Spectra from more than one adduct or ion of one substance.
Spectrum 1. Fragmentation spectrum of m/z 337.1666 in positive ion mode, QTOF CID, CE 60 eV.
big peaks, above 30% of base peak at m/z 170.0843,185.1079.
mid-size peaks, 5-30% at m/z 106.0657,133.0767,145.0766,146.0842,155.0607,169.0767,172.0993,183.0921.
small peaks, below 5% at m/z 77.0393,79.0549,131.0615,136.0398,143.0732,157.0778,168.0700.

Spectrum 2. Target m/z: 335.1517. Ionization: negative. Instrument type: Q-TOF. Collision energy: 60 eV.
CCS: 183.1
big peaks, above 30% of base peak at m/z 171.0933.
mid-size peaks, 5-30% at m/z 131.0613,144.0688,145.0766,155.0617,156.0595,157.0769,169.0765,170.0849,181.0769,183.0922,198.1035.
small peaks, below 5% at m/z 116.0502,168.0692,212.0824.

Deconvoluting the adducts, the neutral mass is 336.1593 from 337.1666 as [M+H]+, 336.1590 from 335.1517 as [M-H]-.
Formula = C19H20N4O2
Fragments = from the [M-H]- precursor, 181.0769 C12H9N2-, 171.0933 C11H11N2-, 170.0849 C11H10N2-, 144.0688 C9H8N2-, 131.0613 C8H7N2-
Smiles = Cc1ccc2[nH]c(C3CCCN3C(=O)c3cc(C4CC4)no3)nc2c1
